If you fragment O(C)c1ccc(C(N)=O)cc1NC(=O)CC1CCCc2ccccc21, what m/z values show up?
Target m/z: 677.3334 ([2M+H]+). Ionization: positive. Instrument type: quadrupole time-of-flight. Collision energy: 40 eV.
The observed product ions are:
strong (>30%): 167.082 339.171
medium (5-30%): 124.076 131.086 322.145
weak (<5%): 150.054 209.093
Collision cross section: 260.8
